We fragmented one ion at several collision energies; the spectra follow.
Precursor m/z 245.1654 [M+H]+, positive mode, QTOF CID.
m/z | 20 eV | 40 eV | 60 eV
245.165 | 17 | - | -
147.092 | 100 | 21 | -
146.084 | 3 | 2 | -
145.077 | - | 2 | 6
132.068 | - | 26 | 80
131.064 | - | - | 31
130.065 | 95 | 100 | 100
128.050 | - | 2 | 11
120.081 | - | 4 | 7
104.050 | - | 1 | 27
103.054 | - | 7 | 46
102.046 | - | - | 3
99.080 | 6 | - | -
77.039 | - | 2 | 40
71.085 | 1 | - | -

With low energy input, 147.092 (C9H11N2+) is the prominent product ion; with high energy input, 130.065 (C9H8N+) is.
Annotate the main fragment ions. 147.092 C9H11N2+, 132.068 C8H8N2+, 130.065 C9H8N+, 128.050 C9H6N+, 77.039 C6H5+. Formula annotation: C15H20N2O. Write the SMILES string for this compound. Cc1[nH]c2ccccc2c1NC(=O)CC(C)(C)C.
